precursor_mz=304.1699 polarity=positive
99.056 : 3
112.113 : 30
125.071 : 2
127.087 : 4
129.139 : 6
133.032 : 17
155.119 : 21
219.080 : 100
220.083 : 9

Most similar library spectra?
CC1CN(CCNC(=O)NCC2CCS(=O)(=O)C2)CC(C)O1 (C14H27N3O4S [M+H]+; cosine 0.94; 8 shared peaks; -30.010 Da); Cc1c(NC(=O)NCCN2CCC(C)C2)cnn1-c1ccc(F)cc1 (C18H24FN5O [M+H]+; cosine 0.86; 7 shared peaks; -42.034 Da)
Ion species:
[M+H]+
Monoisotopic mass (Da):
303.1617
Predicted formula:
C13H25N3O3S
Identify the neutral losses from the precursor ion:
C5H11N (piperidine) to 219.080
What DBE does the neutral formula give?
3
What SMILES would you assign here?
O=C(NCCN1CCCCC1)NCC1CCS(=O)(=O)C1
Which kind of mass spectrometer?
Bruker timsTOF Pro 2
Collision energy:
40 eV
CCS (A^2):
163.7
